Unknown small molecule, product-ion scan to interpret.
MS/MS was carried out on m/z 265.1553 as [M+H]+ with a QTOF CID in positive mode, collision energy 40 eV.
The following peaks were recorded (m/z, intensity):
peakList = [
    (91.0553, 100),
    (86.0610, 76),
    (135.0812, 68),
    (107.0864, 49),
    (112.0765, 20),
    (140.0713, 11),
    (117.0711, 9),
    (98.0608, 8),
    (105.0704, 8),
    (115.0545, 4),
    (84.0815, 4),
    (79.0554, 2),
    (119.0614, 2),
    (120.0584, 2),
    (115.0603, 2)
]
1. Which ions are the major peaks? 135.0812 C9H11O+; 112.0765 C6H10NO+; 107.0864 C8H11+; 91.0553 C7H7+; 86.0610 C4H8NO+
2. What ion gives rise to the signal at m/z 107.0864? C8H11+
3. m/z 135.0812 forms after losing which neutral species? C5H10N2O2
4. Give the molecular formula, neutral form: C14H20N2O3
5. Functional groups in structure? amide, benzene ring
6. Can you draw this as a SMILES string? Cc1ccc(OC(C)C(=O)NCCCC(N)=O)cc1
